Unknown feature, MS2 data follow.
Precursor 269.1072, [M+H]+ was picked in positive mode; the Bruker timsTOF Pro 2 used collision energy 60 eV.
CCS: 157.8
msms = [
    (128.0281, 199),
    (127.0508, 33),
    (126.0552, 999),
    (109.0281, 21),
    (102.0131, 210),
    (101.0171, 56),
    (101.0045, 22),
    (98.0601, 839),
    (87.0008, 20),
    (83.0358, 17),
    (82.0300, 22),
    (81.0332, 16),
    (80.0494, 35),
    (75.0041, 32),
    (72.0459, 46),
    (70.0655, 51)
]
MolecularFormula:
C11H16N4O2S
Translate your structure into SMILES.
CC(C)n1cnnc1SCCN1C(=O)CCC1=O
